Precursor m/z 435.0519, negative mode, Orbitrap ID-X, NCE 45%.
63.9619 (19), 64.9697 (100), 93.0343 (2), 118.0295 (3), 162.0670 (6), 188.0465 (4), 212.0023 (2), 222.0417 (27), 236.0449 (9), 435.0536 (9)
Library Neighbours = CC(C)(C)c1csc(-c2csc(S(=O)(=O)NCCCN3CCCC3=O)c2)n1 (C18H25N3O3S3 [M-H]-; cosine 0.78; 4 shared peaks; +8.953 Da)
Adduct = [M-H]-
Formula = C19H20N2O4S3
Fragments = 222.0417 C11H12NS2-; 64.9697 HO2S-; 63.9619 O2S-
Smiles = CC(C)(C)c1csc(-c2csc(S(=O)(=O)NCc3ccc4c(c3)OCO4)c2)n1
Name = N-[(2H-1,3-BENZODIOXOL-5-YL)METHYL]-4-(4-TERT-BUTYL-1,3-THIAZOL-2-YL)THIOPHENE-2-SULFONAMIDE
